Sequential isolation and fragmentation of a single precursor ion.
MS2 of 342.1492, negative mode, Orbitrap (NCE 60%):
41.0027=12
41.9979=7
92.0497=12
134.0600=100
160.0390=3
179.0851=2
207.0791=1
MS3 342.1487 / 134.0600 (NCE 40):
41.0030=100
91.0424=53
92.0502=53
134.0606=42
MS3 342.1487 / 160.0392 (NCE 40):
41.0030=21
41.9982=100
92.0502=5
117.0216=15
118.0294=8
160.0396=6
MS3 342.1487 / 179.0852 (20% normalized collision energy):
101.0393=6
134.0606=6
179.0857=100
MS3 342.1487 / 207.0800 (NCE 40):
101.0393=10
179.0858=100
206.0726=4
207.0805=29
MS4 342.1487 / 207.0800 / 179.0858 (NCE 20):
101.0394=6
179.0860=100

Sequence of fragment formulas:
C23H20NO2-, minus C14H14 gives C9H6NO2-
C23H20NO2-, minus C9H9NO2 gives C14H11-
C23H20NO2-, minus C8H9NO gives C15H11O-, minus CO gives C14H11-
adduct	[M-H]-
formula	C23H21NO2
smiles	c1ccccc1CCc1ccccc1C(=O)Nc1cccc(C(C)=O)c1
